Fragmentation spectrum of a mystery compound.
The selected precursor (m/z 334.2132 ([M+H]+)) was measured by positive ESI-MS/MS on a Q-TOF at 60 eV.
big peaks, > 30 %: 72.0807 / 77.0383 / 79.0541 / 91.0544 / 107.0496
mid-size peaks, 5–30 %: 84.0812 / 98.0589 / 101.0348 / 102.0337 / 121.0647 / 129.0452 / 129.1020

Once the [M+H]+ adduct is accounted for, M = 334.2132 - 1.0073 = 333.2059 Da.
Within 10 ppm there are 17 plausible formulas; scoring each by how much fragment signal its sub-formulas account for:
C11H27N9OS 0.0 ppm, 94%
C18H27N3O3 +2.0 ppm, 100%
C12H28N7O2P +5.1 ppm, 94%
C18H27N3O3 was retained as the molecular formula: +2.0 ppm, RDBE 7, best fragment agreement.
Explained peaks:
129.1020 C6H13N2O+, loss of C12H15NO2
107.0496 C7H7O+, loss of C11H21N3O2
91.0544 C7H7+, loss of C11H21N3O3; benzyl/tropylium
84.0812 C5H10N+, loss of C13H18N2O3
79.0541 C6H7+, loss of C12H21N3O3
77.0383 C6H5+, loss of C12H23N3O3; phenyl
72.0807 C4H10N+, loss of C14H18N2O3
Interpreted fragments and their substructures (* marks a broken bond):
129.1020 *NCC(=O)N1CCCC1
91.0544 *Cc1ccccc1*
79.0541 *c1ccccc1*
77.0383 *c1ccccc1*
Identified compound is 1-{[2-(2-methylpropoxy)phenyl]methyl}-3-[2-oxo-2-(pyrrolidin-1-yl)ethyl]urea; C18H27N3O3; CC(C)COc1ccccc1CNC(=O)NCC(=O)N1CCCC1
